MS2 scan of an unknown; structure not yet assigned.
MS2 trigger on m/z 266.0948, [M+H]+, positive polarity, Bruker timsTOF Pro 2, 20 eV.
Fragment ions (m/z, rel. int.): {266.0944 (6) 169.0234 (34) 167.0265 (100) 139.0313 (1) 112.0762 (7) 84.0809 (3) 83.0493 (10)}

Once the [M+H]+ adduct is accounted for, M = 266.0948 - 1.0073 = 265.0875 Da.
Mass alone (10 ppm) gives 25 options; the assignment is C14H16ClNO2, error +2.1 ppm, RDBE 7.
Given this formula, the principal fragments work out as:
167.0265 C9H8ClO+, loss of C5H9NO
112.0762 C6H10NO+, loss of C8H7ClO
84.0809 C5H10N+, loss of C9H7ClO2
83.0493 C5H7O+, loss of C9H10ClNO
These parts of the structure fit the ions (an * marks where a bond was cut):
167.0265 *Cc1cc(Cl)cc2c1OCC2
112.0762 *CNC(=O)C1CCC1
83.0493 *C(=O)C1CCC1
The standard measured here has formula C14H16ClNO2 and structure O=C(NCc1cc(Cl)cc2c1OCC2)C1CCC1.
